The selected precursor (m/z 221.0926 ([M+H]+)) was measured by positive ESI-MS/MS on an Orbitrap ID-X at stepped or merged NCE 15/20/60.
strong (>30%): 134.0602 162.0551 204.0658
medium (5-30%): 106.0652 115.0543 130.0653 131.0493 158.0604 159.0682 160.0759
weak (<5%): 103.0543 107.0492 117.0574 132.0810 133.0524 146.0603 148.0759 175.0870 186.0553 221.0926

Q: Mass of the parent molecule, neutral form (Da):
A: 220.0848
Q: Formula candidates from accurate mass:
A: C11H12N2O3 (+2.4 ppm), C8H13FN2O4 (-2.8 ppm), C9H14F2N2S (+3.4 ppm)
Q: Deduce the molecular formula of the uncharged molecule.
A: C11H12N2O3
Q: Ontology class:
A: Tryptamines and derivatives
Q: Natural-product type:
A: Amino acids and Peptides; Small peptides; Aminoacids
Q: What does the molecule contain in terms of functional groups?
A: carboxylic acid, phenol, primary amine, benzene ring, indole
Q: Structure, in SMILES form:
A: NC(Cc1c[nH]c2ccc(O)cc12)C(=O)O
Q: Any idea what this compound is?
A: 5-hydroxy-L-tryptophan
Q: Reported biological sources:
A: Homo sapiens
